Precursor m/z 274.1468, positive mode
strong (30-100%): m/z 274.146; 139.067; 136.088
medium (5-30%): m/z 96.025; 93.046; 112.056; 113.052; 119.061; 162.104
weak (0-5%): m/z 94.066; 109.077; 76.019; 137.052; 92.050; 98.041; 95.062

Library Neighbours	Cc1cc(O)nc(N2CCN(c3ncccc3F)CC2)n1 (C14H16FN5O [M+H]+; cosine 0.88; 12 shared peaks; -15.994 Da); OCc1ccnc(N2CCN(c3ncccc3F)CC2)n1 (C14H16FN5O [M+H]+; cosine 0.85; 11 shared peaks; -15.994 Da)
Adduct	[M+H]+
Formula	C14H16FN5
Rdbe	9
Smiles	N1(c2ncccc2F)CCN(c2nccc(C)n2)CC1
Name	2-[4-(3-fluoropyridin-2-yl)piperazin-1-yl]-4-methylpyrimidine
Instrument	Bruker timsTOF Pro 2
Collision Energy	20/40/60 eV combined
Ccs	162.8
